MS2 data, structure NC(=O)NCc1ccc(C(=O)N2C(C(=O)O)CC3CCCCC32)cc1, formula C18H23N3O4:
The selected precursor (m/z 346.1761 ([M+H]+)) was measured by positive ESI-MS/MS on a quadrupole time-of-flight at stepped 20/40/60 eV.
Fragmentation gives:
x = np.array([89.038, 104.050, 124.112, 132.044, 160.040, 177.066, 300.171, 346.176])
int = np.array([9, 8, 10, 30, 28, 100, 5, 19])
ann = ["C7H5+", "C7H6N+", "C8H14N+", "C8H6NO+", "C9H6NO2+", "C9H9N2O2+", "C17H22N3O2+", "C18H24N3O4+"]
